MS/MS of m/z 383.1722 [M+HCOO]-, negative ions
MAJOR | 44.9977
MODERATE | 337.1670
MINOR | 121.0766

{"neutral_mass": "338.1743", "formula": "C19H22N4O2", "name": "N-{[4-(2-oxopyrrolidin-1-yl)phenyl]methyl}-5H,6H,7H,8H-imidazo[1,5-a]pyridine-7-carboxamide", "smiles": "C1CC(=O)N(c2ccc(CNC(=O)C3CCn4cncc4C3)cc2)C1", "instrument": "Orbitrap ID-X", "collision_energy": "NCE 15/20/60 merged"}
